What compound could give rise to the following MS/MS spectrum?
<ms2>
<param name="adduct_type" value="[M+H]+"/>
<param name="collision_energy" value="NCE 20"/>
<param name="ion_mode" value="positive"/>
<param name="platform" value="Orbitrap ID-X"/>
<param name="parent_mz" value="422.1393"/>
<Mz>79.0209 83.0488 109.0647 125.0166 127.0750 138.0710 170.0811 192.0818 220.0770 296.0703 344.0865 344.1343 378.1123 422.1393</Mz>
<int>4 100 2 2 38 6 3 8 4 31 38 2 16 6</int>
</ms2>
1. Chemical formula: C19H23N3O6S
2. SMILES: Cc1ccc(S(=O)(=O)CCc2noc(C(=O)N3CCC4(CC3)OCCO4)n2)cc1
3. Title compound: 8-{3-[2-(4-METHYLBENZENESULFONYL)ETHYL]-1,2,4-OXADIAZOLE-5-CARBONYL}-1,4-DIOXA-8-AZASPIRO[4.5]DECANE
